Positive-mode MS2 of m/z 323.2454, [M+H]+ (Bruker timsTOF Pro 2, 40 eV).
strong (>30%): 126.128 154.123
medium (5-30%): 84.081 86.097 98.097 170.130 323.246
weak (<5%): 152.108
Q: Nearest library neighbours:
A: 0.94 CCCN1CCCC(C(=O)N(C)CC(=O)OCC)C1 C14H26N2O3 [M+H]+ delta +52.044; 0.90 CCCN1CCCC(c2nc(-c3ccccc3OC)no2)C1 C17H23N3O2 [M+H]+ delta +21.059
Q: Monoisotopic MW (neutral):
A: 322.2369
Q: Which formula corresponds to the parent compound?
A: C17H30N4O2
Q: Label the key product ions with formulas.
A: 154.123 C9H16NO+; 126.128 C8H16N+; 84.081 C5H10N+
Q: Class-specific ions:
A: 84.081 = tetrahydropyridinium (piperidine type)
Q: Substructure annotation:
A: amide, tertiary amine, urea, piperidine
Q: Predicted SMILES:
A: CCCN1CCCC(C(=O)N2CCCC(N3CCNC3=O)C2)C1
Q: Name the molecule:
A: 1-[1-(1-propylpiperidine-3-carbonyl)piperidin-3-yl]imidazolidin-2-one
